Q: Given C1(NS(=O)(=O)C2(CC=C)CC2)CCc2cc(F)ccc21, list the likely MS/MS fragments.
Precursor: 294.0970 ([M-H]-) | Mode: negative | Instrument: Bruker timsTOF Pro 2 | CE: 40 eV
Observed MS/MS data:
[150.0728,100] | [148.0570,89] | [95.0308,58] | [133.0452,52] | [64.9698,30] | [214.0341,24] | [63.9622,19] | [147.0502,5] | [196.0231,5] | [75.0233,4] | [164.0517,4]
Collision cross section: 165.8
